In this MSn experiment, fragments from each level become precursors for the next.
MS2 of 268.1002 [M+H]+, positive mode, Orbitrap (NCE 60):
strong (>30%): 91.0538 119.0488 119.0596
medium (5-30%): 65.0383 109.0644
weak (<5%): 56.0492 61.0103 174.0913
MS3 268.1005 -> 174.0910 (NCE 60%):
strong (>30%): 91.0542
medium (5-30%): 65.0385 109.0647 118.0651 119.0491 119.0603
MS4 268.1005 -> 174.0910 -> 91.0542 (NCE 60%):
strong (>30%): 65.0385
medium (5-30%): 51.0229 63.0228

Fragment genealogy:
C13H18NO3S+ -(C2H6O2S)-> C11H12NO+ -(C4H5NO)-> C7H7+
{"formula": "C13H17NO3S", "smiles": "CSCCC(NC(=O)c1ccc(C)cc1)C(=O)O"}
